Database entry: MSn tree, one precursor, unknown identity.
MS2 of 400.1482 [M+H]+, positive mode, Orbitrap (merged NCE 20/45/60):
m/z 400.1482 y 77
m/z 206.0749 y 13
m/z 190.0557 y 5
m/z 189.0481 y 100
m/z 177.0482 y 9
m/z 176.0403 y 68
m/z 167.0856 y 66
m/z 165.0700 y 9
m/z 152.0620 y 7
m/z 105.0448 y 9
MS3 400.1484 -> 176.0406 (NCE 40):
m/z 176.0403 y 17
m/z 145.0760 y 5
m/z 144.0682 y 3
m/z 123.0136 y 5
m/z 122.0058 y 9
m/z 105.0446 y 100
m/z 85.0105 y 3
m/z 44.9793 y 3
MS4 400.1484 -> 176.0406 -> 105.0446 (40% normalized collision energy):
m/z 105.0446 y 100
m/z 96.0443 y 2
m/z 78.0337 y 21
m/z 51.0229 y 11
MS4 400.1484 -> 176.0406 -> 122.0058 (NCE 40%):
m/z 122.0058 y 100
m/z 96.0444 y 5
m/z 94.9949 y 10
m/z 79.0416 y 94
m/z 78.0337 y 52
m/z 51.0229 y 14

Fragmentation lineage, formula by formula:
C24H22N3OS+ -(C15H14NO)-> C9H8N2S+
- Which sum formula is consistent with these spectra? C24H21N3OS
- Putative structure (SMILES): O=C(NCCc1csc(-c2ccncc2)n1)C(c1ccccc1)c1ccccc1
